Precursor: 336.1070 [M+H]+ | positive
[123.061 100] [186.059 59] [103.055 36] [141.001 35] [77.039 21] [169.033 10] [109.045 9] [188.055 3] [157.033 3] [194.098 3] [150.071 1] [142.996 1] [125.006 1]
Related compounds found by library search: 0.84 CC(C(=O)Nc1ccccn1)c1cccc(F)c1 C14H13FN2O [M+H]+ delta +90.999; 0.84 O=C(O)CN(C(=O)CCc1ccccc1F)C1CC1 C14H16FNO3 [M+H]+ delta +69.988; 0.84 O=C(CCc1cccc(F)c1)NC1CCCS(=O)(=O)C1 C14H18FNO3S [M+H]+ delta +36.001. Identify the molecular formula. C17H18FNO3S. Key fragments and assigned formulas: 123.061 C8H8F+, 103.055 C8H7+, 77.039 C6H5+. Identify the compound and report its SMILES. O=C(CCc1cccc(F)c1)NCCS(=O)(=O)c1ccccc1. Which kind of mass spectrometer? Bruker timsTOF Pro 2. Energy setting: 40 eV. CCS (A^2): 171.7.
